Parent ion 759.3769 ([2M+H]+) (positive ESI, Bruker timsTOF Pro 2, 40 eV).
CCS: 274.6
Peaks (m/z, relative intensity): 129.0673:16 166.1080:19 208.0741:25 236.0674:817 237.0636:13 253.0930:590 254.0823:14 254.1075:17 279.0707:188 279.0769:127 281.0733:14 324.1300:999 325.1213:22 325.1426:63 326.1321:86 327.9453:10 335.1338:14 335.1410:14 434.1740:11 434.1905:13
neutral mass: 379.1856
precursor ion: C34H51N10O10+
fragments: 324.1300 C13H18N5O5+, 253.0930 C10H13N4O4+
formula: C17H25N5O5
rdbe: 8
groups: amide, imide, urea, carbamate
smiles: CCNC(=O)NC(=O)Cn1nc2c(cc1=O)CN(C(=O)OC(C)(C)C)CC2
